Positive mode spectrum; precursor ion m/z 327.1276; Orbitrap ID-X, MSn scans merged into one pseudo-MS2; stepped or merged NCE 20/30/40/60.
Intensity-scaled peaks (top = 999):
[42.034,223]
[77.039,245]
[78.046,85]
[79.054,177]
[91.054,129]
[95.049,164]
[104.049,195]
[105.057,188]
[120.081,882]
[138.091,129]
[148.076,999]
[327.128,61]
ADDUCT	[M+H]+
PRECURSOR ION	C17H19N4OS+
FRAGMENTS	148.076 C9H10NO+; 120.081 C8H10N+; 77.039 C6H5+
DIAGNOSTIC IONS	77.039 = phenyl
FORMULA	C17H18N4OS
GROUPS	amide; aniline nitrogen; benzene ring; thiophene; pyrazole
SMILES	Cc1sc(-c2ccn[nH]2)cc1NC(=O)c1cccc(N(C)C)c1
NAME	3-(DIMETHYLAMINO)-N-[2-METHYL-5-(1H-PYRAZOL-5-YL)THIOPHEN-3-YL]BENZAMIDE
